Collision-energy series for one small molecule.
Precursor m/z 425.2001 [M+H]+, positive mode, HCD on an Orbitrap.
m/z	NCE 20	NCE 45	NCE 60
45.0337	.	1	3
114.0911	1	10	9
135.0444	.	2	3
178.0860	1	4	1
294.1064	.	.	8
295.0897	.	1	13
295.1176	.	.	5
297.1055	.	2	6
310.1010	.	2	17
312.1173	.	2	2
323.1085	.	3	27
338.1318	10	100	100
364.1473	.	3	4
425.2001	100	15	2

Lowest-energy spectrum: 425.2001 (C23H29N4O2S+) on top. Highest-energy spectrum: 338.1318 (C19H20N3OS+) on top.
FORMULA: C23H28N4O2S
SMILES: COc1ccc(-c2nc(N3CCN(CCO)CC3)c3c4c(sc3n2)CCCC4)cc1
